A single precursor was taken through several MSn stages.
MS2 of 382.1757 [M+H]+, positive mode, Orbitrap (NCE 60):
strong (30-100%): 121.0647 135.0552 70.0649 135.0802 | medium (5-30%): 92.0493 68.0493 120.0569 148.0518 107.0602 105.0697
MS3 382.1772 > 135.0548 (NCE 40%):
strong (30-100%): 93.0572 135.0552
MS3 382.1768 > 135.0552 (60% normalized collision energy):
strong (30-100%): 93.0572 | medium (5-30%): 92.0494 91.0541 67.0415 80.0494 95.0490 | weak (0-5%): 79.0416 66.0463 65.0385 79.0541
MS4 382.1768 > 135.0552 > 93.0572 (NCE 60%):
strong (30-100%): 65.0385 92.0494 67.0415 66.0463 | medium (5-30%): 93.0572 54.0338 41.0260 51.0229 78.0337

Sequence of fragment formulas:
C21H24N3O4+ -(C14H17NO3)-> C7H7N2O+ -(CNO)-> C6H7N+
Formula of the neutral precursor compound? C21H23N3O4
Which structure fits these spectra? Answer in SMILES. COc1ccc(C2C(C(=O)NCc3ccncc3)OCC(=O)N2C2CC2)cc1
